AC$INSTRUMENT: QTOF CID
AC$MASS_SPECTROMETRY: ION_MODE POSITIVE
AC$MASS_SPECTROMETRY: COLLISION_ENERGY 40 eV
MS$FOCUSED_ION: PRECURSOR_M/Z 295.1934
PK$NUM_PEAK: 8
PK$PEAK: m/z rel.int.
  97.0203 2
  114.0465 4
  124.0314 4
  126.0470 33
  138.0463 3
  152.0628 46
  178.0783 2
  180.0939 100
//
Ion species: [M+H]+. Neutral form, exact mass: 294.1856. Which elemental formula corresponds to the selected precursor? C15H24FN4O+. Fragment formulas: 180.0939 C9H11FN3+, 152.0628 C7H7FN3+, 126.0470 C5H5FN3+. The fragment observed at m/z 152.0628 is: C7H7FN3+. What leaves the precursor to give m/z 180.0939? C6H13NO. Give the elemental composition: C15H23FN4O. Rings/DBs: 6. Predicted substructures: tertiary amine; aniline nitrogen; morpholine; pyrrolidine; pyrimidine; aryl fluoride. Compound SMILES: CC1CN(CC2CCCN2c2ncc(F)cn2)CC(C)O1.
